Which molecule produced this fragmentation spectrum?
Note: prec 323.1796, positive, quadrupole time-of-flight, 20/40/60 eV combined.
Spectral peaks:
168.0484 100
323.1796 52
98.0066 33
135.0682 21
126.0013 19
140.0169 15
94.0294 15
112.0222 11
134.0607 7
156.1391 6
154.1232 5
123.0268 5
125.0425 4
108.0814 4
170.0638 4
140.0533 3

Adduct [M+H]+ -> M = 323.1796 - 1.0073 = 322.1723 Da
Even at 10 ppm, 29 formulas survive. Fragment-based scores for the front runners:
C17H26N2O2S +2.6 ppm, 100%
C12H27ClN6S +5.2 ppm, 70%
C10H23FN8OS +7.3 ppm, 97%
Rather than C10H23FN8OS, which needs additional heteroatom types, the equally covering C17H26N2O2S is selected (+2.6 ppm, RDBE 6).
Main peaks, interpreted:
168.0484 C8H10NOS+, loss of C9H17NO
156.1391 C9H18NO+, loss of C8H9NOS
154.1232 C9H16NO+, loss of C8H11NOS
140.0169 C6H6NOS+, loss of C11H21NO
126.0013 C5H4NOS+, loss of C12H23NO
123.0268 C7H7S+, loss of C10H20N2O2
112.0222 C5H6NS+, loss of C12H21NO2
108.0814 C7H10N+, loss of C10H17NO2S
98.0066 C4H4NS+, loss of C13H23NO2
Formula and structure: C17H26N2O2S; C1C(OCC)CC12CCN(Cc1cnc(C3CCCO3)s1)C2
